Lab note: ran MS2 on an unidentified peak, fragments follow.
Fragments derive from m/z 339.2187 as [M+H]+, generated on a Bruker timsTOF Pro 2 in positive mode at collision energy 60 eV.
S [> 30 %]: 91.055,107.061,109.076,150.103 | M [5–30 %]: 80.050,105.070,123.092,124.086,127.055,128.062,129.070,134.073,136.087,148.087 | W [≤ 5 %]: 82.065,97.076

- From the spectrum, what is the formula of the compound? C20H26N4O
- Compound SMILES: Cc1cnc(C)c(N2CCN(C(=O)CCCc3ccccc3)CC2)n1
